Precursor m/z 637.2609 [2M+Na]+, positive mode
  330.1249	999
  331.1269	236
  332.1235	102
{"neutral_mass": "307.1354", "formula": "C15H21N3O2S", "fragments": "330.1249 C15H21N3NaO2S+", "instrument": "Bruker timsTOF Pro 2", "collision_energy": "20 eV", "ccs": "243.8"}
